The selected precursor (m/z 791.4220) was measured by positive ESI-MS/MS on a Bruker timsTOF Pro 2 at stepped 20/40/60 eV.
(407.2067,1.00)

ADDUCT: [2M+Na]+
FORMULA: C21H28N4O3
